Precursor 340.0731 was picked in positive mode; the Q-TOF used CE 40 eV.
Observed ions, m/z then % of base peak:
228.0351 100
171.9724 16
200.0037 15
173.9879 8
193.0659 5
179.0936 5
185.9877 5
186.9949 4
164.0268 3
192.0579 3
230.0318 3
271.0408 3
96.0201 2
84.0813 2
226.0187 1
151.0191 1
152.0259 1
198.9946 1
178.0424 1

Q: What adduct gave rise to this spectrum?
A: [M+H]+
Q: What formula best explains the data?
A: C14H15Cl2N5O
Q: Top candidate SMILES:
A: O=C(NC1CCCN(c2ccc(Cl)cc2Cl)C1)c1nc[nH]n1
